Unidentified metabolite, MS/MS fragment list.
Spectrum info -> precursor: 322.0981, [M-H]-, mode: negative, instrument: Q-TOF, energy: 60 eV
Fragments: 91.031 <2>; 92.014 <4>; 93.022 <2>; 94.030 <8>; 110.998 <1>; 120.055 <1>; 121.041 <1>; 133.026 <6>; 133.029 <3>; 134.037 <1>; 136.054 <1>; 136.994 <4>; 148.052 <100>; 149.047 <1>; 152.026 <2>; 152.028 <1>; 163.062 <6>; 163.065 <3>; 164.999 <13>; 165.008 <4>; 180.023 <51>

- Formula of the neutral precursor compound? C13H17N5O3S
- Molecule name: 1-(2-{[5-(furan-2-yl)-4-methyl-4H-1,2,4-triazol-3-yl]sulfanyl}acetyl)-3-(propan-2-yl)urea
- SMILES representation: C(=O)(NC(=O)CSc1nnc(-c2ccco2)n1C)NC(C)C
